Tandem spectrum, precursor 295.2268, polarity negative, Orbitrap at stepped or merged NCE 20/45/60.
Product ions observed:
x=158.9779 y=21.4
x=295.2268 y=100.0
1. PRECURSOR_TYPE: [M-H]-
2. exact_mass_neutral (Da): 296.2351
3. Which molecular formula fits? C18H32O3
